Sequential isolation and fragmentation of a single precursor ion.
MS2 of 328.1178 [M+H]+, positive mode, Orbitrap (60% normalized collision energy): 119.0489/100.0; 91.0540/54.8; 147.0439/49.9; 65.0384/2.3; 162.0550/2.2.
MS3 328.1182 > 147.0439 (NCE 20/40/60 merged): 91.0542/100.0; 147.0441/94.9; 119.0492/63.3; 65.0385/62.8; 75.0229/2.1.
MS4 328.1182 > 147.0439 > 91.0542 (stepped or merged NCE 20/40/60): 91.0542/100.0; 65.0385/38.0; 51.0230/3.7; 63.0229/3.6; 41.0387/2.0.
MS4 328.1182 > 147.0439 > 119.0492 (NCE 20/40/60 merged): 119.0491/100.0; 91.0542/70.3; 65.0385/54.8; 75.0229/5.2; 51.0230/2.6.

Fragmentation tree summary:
C18H18NO5+ -(C9H11NO3)-> C9H7O2+ -(C2O2)-> C7H7+
C18H18NO5+ -(C9H11NO3)-> C9H7O2+ -(CO)-> C8H7O+
Q: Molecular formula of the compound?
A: C18H17NO5
Q: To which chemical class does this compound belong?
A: Organic acids and derivatives > Carboxylic acids and derivatives > Amino acids, peptides, and analogues
Q: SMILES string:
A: O=C(C=Cc1ccc(O)cc1)NC(Cc1ccc(O)cc1)C(=O)O
Q: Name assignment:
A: (2S)-3-(4-hydroxyphenyl)-2-[3-(4-hydroxyphenyl)prop-2-enamido]propanoic acid
Q: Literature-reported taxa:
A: Theobroma cacao, Allium atroviolaceum
